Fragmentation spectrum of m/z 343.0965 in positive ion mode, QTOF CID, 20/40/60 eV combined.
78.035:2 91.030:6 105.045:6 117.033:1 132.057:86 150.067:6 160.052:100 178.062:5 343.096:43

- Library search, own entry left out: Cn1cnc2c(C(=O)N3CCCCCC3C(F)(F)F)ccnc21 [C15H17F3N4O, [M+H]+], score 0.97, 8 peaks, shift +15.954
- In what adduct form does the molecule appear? [M+H]+
- What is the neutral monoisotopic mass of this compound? 342.0884
- So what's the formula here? C17H15ClN4O2
- Substructures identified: amide; benzene ring; pyridine; imidazole; aryl chloride
- Putative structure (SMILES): CC1CN(C(=O)c2ccnc3c2ncn3C)c2cccc(Cl)c2O1
